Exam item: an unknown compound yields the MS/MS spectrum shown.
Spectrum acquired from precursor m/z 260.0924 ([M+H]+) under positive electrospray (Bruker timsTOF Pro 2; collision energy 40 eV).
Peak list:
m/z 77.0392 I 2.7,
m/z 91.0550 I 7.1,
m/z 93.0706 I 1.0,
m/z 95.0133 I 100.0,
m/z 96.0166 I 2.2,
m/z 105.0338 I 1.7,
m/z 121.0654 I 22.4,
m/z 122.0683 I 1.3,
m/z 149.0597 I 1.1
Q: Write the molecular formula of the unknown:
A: C14H13NO4
Q: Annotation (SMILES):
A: COC(=O)C(NC(=O)c1ccoc1)c1ccccc1
